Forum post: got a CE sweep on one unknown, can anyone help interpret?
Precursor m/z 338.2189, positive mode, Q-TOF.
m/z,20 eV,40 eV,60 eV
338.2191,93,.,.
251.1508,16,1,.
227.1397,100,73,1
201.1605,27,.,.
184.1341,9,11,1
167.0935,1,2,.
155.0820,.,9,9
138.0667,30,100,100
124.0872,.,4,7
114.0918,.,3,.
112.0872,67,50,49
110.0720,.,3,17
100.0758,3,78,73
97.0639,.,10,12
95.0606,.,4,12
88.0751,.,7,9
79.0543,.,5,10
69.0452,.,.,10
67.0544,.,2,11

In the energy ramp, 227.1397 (C11H19N2O3+) starts as the base peak and 138.0667 (C6H8N3O+) ends as it.
1. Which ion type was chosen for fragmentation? [M+H]+
2. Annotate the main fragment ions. 251.1508 C12H19N4O2+; 227.1397 C11H19N2O3+; 201.1605 C10H21N2O2+; 184.1341 C10H18NO2+; 138.0667 C6H8N3O+; 112.0872 C5H10N3+; 110.0720 C5H8N3+; 100.0758 C5H10NO+
3. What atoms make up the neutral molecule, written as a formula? C16H27N5O3
4. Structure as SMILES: Cc1cc(NC(=O)NCC(C2CCOC2)N2CCOCC2)n(C)n1
5. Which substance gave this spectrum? 3-(1,3-dimethyl-1H-pyrazol-5-yl)-1-[2-(morpholin-4-yl)-2-(oxolan-3-yl)ethyl]urea
